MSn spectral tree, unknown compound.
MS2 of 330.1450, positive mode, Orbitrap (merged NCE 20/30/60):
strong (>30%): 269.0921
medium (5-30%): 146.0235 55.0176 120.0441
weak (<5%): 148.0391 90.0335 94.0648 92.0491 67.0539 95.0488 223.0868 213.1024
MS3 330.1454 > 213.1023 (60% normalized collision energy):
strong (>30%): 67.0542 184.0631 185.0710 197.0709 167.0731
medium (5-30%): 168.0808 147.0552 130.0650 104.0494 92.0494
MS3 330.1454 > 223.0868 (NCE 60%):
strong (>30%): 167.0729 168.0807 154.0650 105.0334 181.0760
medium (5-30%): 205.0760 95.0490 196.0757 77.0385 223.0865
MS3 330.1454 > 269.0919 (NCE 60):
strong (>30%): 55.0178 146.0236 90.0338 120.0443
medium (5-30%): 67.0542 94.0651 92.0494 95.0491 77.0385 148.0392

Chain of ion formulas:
C17H20N3O4+ -(C4H7NO3)-> C13H13N2O+
C17H20N3O4+ -(C3H9NO3)-> C14H11N2O+
C17H20N3O4+ -(C2H7NO)-> C15H13N2O3+
Question: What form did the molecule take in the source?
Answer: [M+H]+
Question: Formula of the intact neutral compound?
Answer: C17H19N3O4
Question: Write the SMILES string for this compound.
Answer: CON(C)C(=O)c1ccccc1NC(=O)c1noc2c1CCCC2
